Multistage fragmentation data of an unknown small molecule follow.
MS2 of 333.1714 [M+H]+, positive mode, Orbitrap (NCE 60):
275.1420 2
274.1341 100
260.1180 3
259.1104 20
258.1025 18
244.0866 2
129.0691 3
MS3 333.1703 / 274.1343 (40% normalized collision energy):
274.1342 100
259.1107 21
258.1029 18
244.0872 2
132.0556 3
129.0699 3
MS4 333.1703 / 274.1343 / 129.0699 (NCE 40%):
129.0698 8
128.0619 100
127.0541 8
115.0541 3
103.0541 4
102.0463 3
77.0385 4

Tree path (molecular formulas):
C20H21N4O+, minus C2H5NO gives C18H16N3+
Give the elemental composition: C20H20N4O. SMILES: Cc1ccc(-c2nc3n(C)c4ccccc4n3c2CCC(N)=O)cc1.
